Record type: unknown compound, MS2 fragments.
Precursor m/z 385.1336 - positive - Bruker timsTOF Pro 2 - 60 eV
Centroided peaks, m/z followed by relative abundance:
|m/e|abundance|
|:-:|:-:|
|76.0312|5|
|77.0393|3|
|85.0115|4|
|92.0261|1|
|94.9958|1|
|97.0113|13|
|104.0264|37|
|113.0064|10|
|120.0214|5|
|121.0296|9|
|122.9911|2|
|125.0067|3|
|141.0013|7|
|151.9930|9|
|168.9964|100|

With [M+H]+ as the ion type, we get M = 385.1336 - 1.0073 = 384.1263.
Taking C19H20N4O3S from the 134 candidates at 10 ppm (+1.9 ppm error, RDBE 12).
Main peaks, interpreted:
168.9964 C7H5O3S+, loss of C12H16N4
141.0013 C6H5O2S+, loss of C13H16N4O
113.0064 C5H5OS+, loss of C14H16N4O2
97.0113 C5H5S+, loss of C14H16N4O3
77.0393 C6H5+, loss of C13H16N4O3S; phenyl
76.0312 C6H4+, loss of C13H17N4O3S
What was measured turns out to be CCCS(=O)(=O)c1ccccc1C(=O)Nc1cccc(-c2ncn(C)n2)c1, i.e. C19H20N4O3S.
